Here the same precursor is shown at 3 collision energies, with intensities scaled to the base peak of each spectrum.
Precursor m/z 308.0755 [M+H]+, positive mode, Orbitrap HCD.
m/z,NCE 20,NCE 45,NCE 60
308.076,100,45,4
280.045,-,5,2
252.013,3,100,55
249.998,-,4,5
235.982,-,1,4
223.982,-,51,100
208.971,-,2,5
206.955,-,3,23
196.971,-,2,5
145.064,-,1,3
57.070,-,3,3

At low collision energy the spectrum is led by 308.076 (C14H19BrN3+); at high energy, 223.982 (C8H7BrN3+) takes over.
{"fragments": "252.013 C10H11BrN3+; 223.982 C8H7BrN3+; 206.955 C8H4BrN2+", "formula": "C14H18BrN3", "smiles": "CCCCN(CC)c1ncnc2ccc(Br)cc12"}
